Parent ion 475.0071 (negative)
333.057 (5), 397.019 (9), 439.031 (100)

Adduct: [M+Cl]-
Neutral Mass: 440.0380
Formula: C17H17ClN4O4S2
Fragments: 439.031 C17H16ClN4O4S2-
Name: N-[(2-CHLOROPHENYL)METHYL]-2-[2-METHYL-5-(5-METHYL-1,2,4-OXADIAZOL-3-YL)THIOPHENE-3-SULFONAMIDO]ACETAMIDE
Smiles: Cc1nc(-c2cc(S(=O)(=O)NCC(=O)NCc3ccccc3Cl)c(C)s2)no1
Instrument: Orbitrap ID-X
Collision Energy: NCE 20
